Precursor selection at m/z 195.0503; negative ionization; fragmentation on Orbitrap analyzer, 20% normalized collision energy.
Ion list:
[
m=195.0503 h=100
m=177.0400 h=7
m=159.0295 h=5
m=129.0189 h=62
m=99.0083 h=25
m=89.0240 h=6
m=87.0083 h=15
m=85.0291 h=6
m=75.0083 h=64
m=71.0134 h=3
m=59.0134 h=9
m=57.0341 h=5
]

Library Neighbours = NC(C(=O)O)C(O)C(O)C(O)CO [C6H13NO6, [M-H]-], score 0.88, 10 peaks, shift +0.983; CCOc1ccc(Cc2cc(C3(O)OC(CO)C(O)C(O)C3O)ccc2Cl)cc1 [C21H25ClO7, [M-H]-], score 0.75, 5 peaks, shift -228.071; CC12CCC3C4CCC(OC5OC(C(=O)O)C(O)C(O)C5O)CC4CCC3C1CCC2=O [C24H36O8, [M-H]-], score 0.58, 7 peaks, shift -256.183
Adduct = [M-H]-
Formula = C6H12O7
Np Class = Carbohydrates / Saccharides / Monosaccharides
Groups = carboxylic acid, alcohol
Name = gluconic acid
Smiles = O=C(O)C(O)C(O)C(O)C(O)CO
Reported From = Escherichia coli, Arabidopsis thaliana, Vicia faba, Penicillium expansum and 4 more
